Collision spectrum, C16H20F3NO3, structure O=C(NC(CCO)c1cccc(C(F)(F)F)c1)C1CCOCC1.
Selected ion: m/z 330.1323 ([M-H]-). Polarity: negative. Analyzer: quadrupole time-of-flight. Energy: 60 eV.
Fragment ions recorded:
-----
97.066;8.9
98.060;21.4
110.062;3.0
111.046;5.9
120.048;4.7
124.076;8.3
127.077;3.1
128.072;29.5
129.056;45.1
145.027;100.0
171.043;10.9
193.082;3.0
-----
CCS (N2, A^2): 176.0
